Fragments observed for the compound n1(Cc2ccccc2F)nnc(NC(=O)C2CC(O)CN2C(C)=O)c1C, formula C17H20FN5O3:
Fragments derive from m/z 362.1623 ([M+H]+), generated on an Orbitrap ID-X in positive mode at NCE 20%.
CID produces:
[
86.060 = 23 C4H8NO+
128.071 = 100 C6H10NO2+
156.066 = 40 C7H10NO3+
207.104 = 33 C10H12FN4+
320.152 = 2 C15H19FN5O2+
344.152 = 12 C17H19FN5O2+
362.163 = 16 C17H21FN5O3+
]
